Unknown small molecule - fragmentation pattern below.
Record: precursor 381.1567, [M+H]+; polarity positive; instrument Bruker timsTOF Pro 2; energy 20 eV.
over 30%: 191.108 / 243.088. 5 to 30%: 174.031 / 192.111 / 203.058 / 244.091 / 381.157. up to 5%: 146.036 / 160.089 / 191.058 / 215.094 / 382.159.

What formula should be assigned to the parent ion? C20H21N4O4+. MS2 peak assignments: 243.088 C12H11N4O2+; 203.058 C9H7N4O2+; 191.108 C12H15O2+; 174.031 C8H4N3O2+. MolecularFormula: C20H20N4O4. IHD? 13. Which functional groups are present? amide, methoxy, benzene ring, pyridine, pyrrolidine, pyrimidine. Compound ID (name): 6-[2-(3,4-dimethoxyphenyl)pyrrolidine-1-carbonyl]-3H,4H-pyrido[3,4-d]pyrimidin-4-one. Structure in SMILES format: COc1ccc(C2CCCN2C(=O)c2cc3c(=O)[nH]cnc3cn2)cc1OC.
